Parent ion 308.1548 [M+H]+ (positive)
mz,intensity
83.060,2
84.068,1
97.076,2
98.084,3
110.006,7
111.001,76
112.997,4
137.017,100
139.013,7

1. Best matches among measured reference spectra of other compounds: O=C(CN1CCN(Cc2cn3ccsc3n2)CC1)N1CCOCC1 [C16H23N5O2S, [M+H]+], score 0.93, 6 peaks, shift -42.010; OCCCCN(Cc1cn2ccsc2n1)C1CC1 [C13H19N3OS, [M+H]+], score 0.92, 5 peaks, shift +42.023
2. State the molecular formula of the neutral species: C14H21N5OS
3. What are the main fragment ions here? 137.017 C6H5N2S+
4. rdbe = 7
5. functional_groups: amide, tertiary amine, piperazine, imidazole, thiazole
6. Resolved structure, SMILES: CCNC(=O)CN1CCN(Cc2cn3ccsc3n2)CC1
7. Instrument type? Bruker timsTOF Pro 2
8. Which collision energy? 60 eV
9. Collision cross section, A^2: 172.9
